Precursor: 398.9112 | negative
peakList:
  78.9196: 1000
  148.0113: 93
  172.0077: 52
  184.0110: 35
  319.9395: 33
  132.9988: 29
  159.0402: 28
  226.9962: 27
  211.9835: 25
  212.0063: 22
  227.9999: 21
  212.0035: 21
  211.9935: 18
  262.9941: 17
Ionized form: [M-H]-
What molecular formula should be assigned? C13H9BrN2O4S2
Major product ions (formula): 148.0113 C7H4N2S-; 78.9196 Br-
Structure, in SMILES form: CS(=O)(=O)c1ccc2nc(NC(=O)c3ccc(Br)o3)sc2c1
Instrument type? Bruker timsTOF Pro 2
Collision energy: 60 eV
CCS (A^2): 183.5
